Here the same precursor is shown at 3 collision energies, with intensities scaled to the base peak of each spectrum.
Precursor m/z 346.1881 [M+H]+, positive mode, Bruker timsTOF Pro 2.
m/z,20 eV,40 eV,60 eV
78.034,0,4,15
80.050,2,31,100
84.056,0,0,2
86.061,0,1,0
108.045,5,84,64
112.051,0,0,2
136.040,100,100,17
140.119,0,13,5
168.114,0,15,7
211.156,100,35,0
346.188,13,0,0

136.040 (C7H6NO2+) rules the low-energy spectrum, and 80.050 (C5H6N+) rules the high-energy one.
Which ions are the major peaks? 211.156 C10H19N4O+; 168.114 C8H14N3O+; 140.119 C7H14N3+; 136.040 C7H6NO2+; 108.045 C6H6NO+; 80.050 C5H6N+; 78.034 C5H4N+
State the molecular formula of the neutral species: C17H23N5O3
Best-matching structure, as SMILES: CC(C)(C)c1n[nH]c(C2CN(C(=O)Cn3ccccc3=O)CCO2)n1
